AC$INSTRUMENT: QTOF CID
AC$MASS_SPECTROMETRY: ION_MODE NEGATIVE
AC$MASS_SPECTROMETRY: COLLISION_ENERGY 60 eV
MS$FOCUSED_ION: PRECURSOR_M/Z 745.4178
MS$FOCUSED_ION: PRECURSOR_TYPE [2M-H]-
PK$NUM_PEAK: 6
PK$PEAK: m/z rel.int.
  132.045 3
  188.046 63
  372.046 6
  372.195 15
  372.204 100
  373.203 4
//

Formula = C19H27N5O3
Smiles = Cc1[nH]c2ccnn2c(=O)c1CC(=O)N1CCN(C2CCOCC2)CC1C
